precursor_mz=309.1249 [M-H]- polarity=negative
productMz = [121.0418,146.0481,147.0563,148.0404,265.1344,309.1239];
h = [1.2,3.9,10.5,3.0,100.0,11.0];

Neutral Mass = 310.1317
Formula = C18H18N2O3
Precursor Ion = C18H17N2O3-
Groups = phenol; alcohol; benzene ring
Name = 4-[5-(2-hydroxy-3-phenylpropyl)-1,2,4-oxadiazol-3-yl]-2-methylphenol
Smiles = Cc1cc(-c2noc(CC(O)Cc3ccccc3)n2)ccc1O
Instrument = Bruker timsTOF Pro 2
Collision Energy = 20 eV
Ccs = 186.1
